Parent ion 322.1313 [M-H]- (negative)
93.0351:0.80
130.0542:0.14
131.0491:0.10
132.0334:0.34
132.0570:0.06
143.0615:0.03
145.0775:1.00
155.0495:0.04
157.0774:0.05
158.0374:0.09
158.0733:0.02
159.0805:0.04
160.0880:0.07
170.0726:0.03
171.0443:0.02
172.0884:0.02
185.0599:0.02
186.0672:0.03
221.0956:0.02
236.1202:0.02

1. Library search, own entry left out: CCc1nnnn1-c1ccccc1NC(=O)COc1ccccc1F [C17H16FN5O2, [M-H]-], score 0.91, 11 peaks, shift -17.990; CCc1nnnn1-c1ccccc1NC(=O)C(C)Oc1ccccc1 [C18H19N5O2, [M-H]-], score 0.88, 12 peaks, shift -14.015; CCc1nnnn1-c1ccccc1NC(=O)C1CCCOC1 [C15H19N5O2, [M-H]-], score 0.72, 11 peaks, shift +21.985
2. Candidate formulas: C17H17N5O2 (+1.1 ppm), C12H20F3N5S (-1.8 ppm), C13H23ClFN3O3 (-8.1 ppm); 34 CHNOPSFCl formulas within 10 ppm
3. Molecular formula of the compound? C17H17N5O2
4. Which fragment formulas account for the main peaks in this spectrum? 93.0351 C6H5O-
5. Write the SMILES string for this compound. CCc1nnnn1-c1ccccc1NC(=O)COc1ccccc1
6. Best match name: N-[2-(5-ethyl-1H-1,2,3,4-tetrazol-1-yl)phenyl]-2-phenoxyacetamide
7. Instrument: Bruker timsTOF Pro 2
8. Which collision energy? 40 eV
9. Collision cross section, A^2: 175.1
